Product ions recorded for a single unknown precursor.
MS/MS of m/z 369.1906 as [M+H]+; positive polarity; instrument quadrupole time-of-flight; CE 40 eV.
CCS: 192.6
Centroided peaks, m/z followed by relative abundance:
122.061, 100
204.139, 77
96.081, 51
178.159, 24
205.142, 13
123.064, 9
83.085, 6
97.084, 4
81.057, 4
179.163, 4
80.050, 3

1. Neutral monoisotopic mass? 368.1824
2. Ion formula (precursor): C18H24F3N4O+
3. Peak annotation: 204.139 C13H18NO+, 178.159 C12H20N+, 122.061 C7H8NO+, 96.081 C6H10N+, 83.085 C6H11+
4. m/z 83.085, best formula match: C6H11+
5. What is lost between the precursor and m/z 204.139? C5H6F3N3
6. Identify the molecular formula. C18H23F3N4O
7. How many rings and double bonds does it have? 8
8. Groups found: amide, pyrazole, trifluoromethyl
9. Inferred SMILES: Cc1cc(C(=O)Nc2cnn(CC(F)(F)F)c2)c(C)n1C1CCCCC1
